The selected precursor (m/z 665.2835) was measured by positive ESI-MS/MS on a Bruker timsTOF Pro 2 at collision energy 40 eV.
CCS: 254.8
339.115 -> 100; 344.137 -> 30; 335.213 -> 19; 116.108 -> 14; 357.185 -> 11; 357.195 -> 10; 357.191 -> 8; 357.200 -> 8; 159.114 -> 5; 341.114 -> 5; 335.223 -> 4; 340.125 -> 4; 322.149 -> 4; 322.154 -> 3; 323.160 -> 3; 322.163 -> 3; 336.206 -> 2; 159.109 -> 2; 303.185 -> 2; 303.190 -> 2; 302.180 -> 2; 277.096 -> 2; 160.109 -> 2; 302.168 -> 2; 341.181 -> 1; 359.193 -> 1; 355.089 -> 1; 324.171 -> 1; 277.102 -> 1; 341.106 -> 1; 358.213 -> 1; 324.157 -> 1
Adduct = [2M+Na]+
Formula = C19H19N3O2
Precursor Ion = C38H38N6NaO4+
Fragments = 344.137 C19H19N3NaO2+
Smiles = COc1ccc(-c2nn(-c3ccccc3)cc2C(=O)N(C)C)cc1
